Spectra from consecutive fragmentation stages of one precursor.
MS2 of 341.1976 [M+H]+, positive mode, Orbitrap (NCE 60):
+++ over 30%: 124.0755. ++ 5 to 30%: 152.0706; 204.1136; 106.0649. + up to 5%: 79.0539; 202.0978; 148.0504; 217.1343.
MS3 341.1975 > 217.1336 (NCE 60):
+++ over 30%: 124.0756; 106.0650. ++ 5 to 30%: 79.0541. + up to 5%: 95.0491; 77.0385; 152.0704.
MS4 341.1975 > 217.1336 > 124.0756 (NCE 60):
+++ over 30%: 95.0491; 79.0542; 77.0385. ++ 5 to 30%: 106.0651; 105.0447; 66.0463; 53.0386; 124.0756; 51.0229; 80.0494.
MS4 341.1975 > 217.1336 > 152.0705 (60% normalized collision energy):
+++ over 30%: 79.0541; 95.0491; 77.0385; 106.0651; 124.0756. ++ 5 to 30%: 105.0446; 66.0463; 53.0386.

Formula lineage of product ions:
C19H25N4O2+ -(C6H8N2O)-> C13H17N2O+
1. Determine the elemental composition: C19H24N4O2
2. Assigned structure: Cc1cnc(C(=O)N2CCCCC2c2nnc(C3CCC3)o2)c(C)c1
